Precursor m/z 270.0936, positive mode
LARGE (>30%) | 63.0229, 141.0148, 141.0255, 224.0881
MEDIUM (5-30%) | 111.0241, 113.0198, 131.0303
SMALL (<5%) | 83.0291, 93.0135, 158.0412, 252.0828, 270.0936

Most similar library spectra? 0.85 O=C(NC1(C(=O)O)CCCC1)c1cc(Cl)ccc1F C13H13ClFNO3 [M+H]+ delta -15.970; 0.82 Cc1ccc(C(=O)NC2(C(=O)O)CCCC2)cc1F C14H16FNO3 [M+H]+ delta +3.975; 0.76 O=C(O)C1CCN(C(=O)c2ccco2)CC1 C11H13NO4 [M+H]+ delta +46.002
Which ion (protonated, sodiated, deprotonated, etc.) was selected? [M+H]+
MolecularFormula: C13H13F2NO3
Major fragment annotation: 252.0828 C13H12F2NO2+; 224.0881 C12H12F2NO+; 158.0412 C7H6F2NO+; 141.0148 C7H3F2O+; 113.0198 C6H3F2+; 63.0229 C5H3+
Top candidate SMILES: O=C(NC1(C(=O)O)CCCC1)c1cc(F)ccc1F
Instrument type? Orbitrap ID-X, MSn scans merged into one pseudo-MS2
Which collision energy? stepped or merged NCE 15/20/40/60
